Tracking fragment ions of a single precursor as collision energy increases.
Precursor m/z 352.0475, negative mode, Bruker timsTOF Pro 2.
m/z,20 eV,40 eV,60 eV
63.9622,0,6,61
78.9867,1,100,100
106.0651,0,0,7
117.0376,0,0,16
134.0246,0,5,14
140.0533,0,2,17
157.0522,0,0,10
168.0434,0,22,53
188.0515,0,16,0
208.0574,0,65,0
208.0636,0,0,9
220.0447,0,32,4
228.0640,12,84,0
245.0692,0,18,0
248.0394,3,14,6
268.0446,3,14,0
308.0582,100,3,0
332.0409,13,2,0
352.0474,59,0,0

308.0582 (C12H13F3NO3S-) rules the low-energy spectrum, and 78.9867 (CH3O2S-) rules the high-energy one.
Adduct	[M-H]-
Fragments	332.0409 C13H12F2NO5S-; 308.0582 C12H13F3NO3S-; 134.0246 C7H4NO2-; 78.9867 CH3O2S-; 63.9622 O2S-
Formula	C13H14F3NO5S
Smiles	CC(CC(=O)Nc1cc(C(=O)O)cc(S(C)(=O)=O)c1)C(F)(F)F
